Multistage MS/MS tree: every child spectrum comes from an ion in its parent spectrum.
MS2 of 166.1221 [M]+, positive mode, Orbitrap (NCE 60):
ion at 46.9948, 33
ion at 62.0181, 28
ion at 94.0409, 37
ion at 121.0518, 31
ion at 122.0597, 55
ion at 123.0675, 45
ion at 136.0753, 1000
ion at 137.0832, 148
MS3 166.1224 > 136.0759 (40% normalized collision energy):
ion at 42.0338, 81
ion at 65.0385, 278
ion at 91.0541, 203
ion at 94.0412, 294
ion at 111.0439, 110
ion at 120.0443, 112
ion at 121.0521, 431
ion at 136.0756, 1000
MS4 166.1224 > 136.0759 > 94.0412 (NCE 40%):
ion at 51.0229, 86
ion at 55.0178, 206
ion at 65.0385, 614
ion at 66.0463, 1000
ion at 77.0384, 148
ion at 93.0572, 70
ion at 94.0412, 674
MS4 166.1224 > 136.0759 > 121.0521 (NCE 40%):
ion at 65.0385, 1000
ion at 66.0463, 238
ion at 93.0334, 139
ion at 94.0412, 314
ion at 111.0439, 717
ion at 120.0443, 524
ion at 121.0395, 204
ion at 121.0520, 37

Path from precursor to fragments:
C10H16NO+ -(C2H6)-> C8H10NO+ -(C2H4N)-> C6H6O+
C10H16NO+ -(C2H6)-> C8H10NO+ -(CH3)-> C7H7NO+
FORMULA: C10H16NO+
CLASS: Benzene and substituted derivatives / Aniline and substituted anilines
SMILES: CC[N+](C)(C)c1cccc(O)c1
NAME: edrophonium
